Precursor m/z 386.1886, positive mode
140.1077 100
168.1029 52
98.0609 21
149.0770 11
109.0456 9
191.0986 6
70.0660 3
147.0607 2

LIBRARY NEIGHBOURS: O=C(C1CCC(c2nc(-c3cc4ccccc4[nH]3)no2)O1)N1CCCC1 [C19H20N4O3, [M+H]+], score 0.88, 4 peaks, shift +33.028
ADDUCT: [M+H]+
NEUTRAL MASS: 385.1802
CANDIDATE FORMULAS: C22H28NO3P (+1.7 ppm), C21H24FN3O3 (+3.0 ppm), C17H30ClF2NO4 (-4.7 ppm), C14H21F2N9O2 (+7.0 ppm); 73 CHNOPSFCl formulas within 10 ppm
FORMULA: C21H24FN3O3
SMILES: Cc1ccc(F)cc1C1(c2noc(C3CCC(C(=O)N4CCCC4)O3)n2)CC1
INSTRUMENT: Bruker timsTOF Pro 2
COLLISION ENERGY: 40 eV
CCS: 186.1
